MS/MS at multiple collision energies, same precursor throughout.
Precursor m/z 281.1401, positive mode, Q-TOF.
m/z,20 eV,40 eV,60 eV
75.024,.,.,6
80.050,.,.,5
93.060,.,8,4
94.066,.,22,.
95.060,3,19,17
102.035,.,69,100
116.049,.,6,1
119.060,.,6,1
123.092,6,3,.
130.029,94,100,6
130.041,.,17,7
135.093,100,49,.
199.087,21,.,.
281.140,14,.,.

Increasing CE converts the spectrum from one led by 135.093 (C8H11N2+) to one led by 102.035 (C7H4N+).
1. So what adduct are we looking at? [M+H]+
2. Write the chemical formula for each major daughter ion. 199.087 C12H11N2O+, 135.093 C8H11N2+, 130.041 C7H4N3+, 130.029 C8H4NO+, 102.035 C7H4N+, 95.060 C5H7N2+, 94.066 C6H8N+
3. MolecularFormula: C16H16N4O
4. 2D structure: Cn1cc(C2CCCN2C(=O)c2cccc(C#N)c2)cn1
